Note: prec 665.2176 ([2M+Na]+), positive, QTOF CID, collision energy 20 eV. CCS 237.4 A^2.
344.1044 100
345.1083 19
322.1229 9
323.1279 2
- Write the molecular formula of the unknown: C15H19N3O3S
